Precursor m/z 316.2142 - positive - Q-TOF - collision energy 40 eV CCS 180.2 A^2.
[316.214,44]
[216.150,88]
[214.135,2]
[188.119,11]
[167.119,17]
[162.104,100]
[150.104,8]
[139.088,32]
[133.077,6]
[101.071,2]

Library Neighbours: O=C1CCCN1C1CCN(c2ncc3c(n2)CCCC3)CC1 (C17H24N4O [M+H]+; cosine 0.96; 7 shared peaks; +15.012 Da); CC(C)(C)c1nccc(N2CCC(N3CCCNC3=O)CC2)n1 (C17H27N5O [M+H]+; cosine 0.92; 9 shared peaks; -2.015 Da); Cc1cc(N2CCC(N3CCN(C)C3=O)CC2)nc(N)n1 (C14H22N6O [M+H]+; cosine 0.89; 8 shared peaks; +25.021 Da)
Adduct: [M+H]+
Candidate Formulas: C15H30N3O2P (-2.0 ppm), C17H25N5O (+3.2 ppm), C14H29N5OS (-7.5 ppm); 10 CHNOPSFCl formulas within 10 ppm
Formula: C17H25N5O
Smiles: C1(=O)NCCCN1C1CCN(c2cc(C)nc(C3CC3)n2)CC1
